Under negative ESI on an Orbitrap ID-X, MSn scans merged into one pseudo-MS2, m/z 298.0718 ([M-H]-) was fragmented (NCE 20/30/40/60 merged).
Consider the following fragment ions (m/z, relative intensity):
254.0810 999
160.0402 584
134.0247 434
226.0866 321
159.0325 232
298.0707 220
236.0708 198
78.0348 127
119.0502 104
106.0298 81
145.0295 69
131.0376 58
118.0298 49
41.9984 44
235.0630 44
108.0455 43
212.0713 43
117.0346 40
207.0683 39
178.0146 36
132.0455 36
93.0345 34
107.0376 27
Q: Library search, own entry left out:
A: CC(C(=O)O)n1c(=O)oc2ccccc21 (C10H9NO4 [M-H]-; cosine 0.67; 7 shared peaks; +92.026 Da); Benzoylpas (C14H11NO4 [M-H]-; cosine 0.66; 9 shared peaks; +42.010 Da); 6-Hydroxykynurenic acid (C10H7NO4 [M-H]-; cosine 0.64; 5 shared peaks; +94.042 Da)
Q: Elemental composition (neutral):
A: C16H13NO5
Q: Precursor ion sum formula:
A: C16H12NO5-
Q: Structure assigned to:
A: Avenanthramide A
Q: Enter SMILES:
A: O=C(C=Cc1ccc(O)cc1)Nc1ccc(O)cc1C(=O)O
